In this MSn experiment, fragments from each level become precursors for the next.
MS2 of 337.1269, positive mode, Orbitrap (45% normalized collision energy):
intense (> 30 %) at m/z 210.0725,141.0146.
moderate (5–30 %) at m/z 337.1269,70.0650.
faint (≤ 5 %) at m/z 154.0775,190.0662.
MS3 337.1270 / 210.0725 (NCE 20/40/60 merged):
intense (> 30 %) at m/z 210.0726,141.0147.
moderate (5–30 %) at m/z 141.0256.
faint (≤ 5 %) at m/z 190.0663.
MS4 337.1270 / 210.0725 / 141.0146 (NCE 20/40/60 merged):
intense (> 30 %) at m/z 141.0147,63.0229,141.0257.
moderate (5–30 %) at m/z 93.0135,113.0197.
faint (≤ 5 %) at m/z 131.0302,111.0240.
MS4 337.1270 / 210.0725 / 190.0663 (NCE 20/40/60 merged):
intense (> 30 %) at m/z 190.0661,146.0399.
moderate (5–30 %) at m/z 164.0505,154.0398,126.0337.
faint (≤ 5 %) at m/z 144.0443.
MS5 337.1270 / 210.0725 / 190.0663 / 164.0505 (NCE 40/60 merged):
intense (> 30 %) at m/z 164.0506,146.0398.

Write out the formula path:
C16H16F3N4O+, minus C5H6FN3 gives C11H10F2NO+, minus C4H7N gives C7H3F2O+
C16H16F3N4O+, minus C5H6FN3 gives C11H10F2NO+, minus FH gives C11H9FNO+, minus C2H2 gives C9H7FNO+
Q: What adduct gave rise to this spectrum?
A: [M+H]+
Q: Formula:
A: C16H15F3N4O
Q: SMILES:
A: Cc1ncnc(N2CCN(C(=O)c3c(F)cccc3F)CC2)c1F
